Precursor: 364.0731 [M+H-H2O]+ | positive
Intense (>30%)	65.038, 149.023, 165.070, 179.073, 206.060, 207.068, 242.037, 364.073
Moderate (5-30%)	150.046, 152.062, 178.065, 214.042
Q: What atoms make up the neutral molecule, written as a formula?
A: C21H16ClNO4
Q: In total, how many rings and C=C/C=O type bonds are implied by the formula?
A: 14
Q: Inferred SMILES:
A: O=C(Nc1ccc(Cl)cc1C(O)c1ccccc1)c1ccc2c(c1)OCO2
Q: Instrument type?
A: Orbitrap ID-X, MSn scans merged into one pseudo-MS2
Q: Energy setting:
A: stepped or merged NCE 20/30/40/60
